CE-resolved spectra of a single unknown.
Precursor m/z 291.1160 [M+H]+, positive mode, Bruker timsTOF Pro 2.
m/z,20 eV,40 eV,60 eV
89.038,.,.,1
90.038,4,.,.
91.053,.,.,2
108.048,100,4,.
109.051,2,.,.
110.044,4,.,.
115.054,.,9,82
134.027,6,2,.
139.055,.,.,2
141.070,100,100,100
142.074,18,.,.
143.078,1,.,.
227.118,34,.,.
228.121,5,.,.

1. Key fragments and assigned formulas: 227.118 C14H15N2O+, 141.070 C11H9+, 108.048 C3H10NOS+
2. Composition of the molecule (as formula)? C15H18N2O2S
3. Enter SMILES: CS(=O)CCNC(=O)NCc1ccc2ccccc2c1
4. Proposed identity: 3-(2-methanesulfinylethyl)-1-[(naphthalen-2-yl)methyl]urea
